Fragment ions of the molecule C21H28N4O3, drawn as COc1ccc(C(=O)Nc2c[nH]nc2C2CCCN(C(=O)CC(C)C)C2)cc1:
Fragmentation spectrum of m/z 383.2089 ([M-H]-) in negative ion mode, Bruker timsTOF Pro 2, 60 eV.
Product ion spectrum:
ms2:
  146.0258: 100
  283.1185: 91
  120.0212: 89
  92.0270: 86
  228.0774: 83
  147.0328: 78
  191.0936: 56
  93.0352: 54
  299.1522: 35
  210.0555: 32
  162.0678: 24
  215.0687: 22
  134.0372: 18
  120.0580: 14
  254.0969: 13
  240.0789: 12
  211.0857: 12
  108.0560: 11
  135.0662: 11
  105.0459: 10
CCS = 207.2
